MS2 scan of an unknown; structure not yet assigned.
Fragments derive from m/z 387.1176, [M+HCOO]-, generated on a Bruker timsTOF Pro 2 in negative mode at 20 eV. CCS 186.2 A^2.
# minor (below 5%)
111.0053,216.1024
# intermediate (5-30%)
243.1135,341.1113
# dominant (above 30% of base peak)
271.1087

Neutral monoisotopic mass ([M+HCOO]-): 387.1176 - 44.9982 = 342.1194 Da
Mass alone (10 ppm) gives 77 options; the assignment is C16H17F3N2O3, error +0.8 ppm, RDBE 8.
The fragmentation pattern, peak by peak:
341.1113 C16H16F3N2O3-, loss of formic acid from the adduct (CH2O2)
271.1087 C15H15N2O3-, loss of C2H3F3O2
243.1135 C14H15N2O2-, loss of C3H3F3O3
Suggested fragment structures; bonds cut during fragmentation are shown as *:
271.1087 *C1(O)CN(C(=O)c2ccc(CN3CCCC3=O)cc2)C1
243.1135 *CN(C*)C(=O)c1ccc(CN2CCCC2=O)cc1
The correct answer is 1-({4-[3-hydroxy-3-(trifluoromethyl)azetidine-1-carbonyl]phenyl}methyl)pyrrolidin-2-one, C16H17F3N2O3, SMILES C(c1ccc(C(=O)N2CC(O)(C(F)(F)F)C2)cc1)N1CCCC1=O.
